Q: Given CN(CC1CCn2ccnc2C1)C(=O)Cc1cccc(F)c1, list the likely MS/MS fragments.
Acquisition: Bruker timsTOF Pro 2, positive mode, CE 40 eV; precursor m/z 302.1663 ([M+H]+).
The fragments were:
81.0451:3 107.0606:3 109.0455:25 119.0608:2 120.0689:5 121.0766:12 133.0770:2 134.0841:3 135.0924:100 166.1346:43 175.1111:13 256.1243:2 271.1247:4 284.1559:10 302.1669:15
Collision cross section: 162.4
